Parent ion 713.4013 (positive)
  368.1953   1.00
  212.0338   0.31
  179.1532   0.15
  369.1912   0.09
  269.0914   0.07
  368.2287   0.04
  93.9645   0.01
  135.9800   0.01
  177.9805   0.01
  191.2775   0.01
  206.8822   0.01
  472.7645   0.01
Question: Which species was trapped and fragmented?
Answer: [2M+Na]+
Question: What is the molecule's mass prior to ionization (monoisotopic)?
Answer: 345.2052
Question: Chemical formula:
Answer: C19H27N3O3
Question: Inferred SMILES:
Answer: Cc1oc(-c2ccco2)nc1CC(=O)NC(C)CN1CCC(C)CC1
Question: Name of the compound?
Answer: 2-[2-(furan-2-yl)-5-methyl-1,3-oxazol-4-yl]-N-[1-(4-methylpiperidin-1-yl)propan-2-yl]acetamide
Question: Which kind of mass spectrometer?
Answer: Bruker timsTOF Pro 2
Question: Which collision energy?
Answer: 60 eV
Question: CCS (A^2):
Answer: 268.9
